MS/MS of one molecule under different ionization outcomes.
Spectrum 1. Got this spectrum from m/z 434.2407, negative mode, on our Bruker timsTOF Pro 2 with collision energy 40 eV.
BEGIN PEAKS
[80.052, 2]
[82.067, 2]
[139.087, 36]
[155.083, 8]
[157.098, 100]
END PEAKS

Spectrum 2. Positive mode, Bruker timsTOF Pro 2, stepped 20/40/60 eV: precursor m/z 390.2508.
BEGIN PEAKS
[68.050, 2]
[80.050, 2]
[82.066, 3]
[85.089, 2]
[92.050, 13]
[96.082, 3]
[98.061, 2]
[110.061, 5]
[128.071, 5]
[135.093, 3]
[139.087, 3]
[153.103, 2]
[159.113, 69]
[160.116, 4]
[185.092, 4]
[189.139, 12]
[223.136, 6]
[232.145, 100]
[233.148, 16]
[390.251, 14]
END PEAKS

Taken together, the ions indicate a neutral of 389.2425 from 434.2407 as [M+HCOO]-; 389.2435 from 390.2508 as [M+H]+.
1. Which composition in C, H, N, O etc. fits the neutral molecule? C20H31N5O3
2. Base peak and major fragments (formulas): from the [M+HCOO]- precursor, 157.098 C7H13N2O2-, 155.083 C7H11N2O2-, 139.087 C7H11N2O-
3. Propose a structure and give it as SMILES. CNC(=O)CC1CN(C(=O)NCC2CCN(Cc3ccncc3)CC2)CC1O
